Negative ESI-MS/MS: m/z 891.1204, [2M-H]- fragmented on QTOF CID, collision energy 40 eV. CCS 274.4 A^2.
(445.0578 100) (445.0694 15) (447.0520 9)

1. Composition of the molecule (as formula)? C19H21Cl2FN2O3S
